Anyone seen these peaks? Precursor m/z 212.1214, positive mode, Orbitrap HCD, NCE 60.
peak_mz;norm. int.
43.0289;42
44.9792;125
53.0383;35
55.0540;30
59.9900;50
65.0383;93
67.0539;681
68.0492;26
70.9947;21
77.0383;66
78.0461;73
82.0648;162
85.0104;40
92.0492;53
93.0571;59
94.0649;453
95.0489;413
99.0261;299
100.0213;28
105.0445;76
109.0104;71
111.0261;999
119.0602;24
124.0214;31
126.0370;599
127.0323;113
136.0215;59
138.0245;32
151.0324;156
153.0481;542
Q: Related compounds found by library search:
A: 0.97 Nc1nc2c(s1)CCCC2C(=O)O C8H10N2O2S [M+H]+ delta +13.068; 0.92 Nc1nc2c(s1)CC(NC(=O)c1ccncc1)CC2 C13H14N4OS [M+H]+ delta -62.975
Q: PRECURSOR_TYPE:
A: [M+H]+
Q: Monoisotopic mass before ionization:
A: 211.1143
Q: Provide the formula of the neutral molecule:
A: C10H17N3S
Q: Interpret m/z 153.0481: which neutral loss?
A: C3H9N
Q: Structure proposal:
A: CCCNC1CCc2nc(N)sc2C1
